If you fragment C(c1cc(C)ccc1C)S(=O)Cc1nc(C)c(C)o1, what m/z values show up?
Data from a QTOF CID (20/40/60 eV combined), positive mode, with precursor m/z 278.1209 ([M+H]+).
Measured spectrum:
msms <- data.frame(mass = c(77.039, 91.055, 103.055, 104.062, 110.061, 111.068, 115.055, 117.070, 119.086, 278.122),
  intensity = c(4, 17, 4, 5, 16, 34, 2, 5, 100, 3),
  ion = c("C6H5+", "C7H7+", "C8H7+", "C8H8+", "C6H8NO+", "C6H9NO+", NA, "C9H9+", "C9H11+", "C15H20NO2S+"))
CCS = 155.4
